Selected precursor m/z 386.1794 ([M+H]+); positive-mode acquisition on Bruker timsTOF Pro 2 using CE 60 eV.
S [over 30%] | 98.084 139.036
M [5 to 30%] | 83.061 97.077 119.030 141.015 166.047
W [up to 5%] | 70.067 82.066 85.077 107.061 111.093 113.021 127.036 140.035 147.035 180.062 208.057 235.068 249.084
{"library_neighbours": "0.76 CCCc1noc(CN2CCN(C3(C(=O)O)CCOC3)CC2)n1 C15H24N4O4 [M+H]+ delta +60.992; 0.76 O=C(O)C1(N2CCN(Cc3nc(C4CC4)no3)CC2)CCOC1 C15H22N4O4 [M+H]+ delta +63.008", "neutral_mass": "385.1714", "candidate_formulas": "C20H21F2N5O (+1.8 ppm), C9H23F4N7O5 (+6.3 ppm), C19H29ClFN3S (-8.7 ppm); 76 CHNOPSFCl formulas within 10 ppm", "formula": "C20H21F2N5O", "fragments": "98.084 C5H10N2+; 97.077 C5H9N2+; 83.061 C4H7N2+", "smiles": "Fc1ccc(-c2nc(CN3CCN(CCc4cnccn4)CC3)co2)cc1F", "name": "2-[2-(4-{[2-(3,4-difluorophenyl)-1,3-oxazol-4-yl]methyl}piperazin-1-yl)ethyl]pyrazine"}
